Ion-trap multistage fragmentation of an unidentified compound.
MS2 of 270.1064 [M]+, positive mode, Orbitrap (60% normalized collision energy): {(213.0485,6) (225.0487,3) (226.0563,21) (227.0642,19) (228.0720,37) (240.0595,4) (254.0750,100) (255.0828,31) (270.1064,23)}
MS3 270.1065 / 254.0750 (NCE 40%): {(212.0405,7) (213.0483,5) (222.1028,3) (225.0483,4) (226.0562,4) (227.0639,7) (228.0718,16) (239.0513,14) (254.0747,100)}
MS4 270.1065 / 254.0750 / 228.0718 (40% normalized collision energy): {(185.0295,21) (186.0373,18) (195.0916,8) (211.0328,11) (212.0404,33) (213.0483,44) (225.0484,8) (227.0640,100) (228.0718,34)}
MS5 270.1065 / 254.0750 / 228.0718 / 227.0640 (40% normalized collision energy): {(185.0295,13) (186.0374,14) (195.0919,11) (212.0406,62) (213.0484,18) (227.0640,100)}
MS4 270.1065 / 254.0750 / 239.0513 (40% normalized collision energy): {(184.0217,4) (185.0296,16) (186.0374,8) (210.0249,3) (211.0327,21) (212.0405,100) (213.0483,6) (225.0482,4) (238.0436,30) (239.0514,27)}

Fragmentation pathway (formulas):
C15H16N3S+, minus CH4 gives C14H12N3S+, minus CN gives C13H12N2S+, minus H gives C13H11N2S+
C15H16N3S+, minus CH4 gives C14H12N3S+, minus CH3 gives C13H9N3S+
Question: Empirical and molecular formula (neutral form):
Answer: C15H16N3S+
Question: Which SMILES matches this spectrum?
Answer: CNc1ccc2nc3ccc(=[N+](C)C)cc-3sc2c1
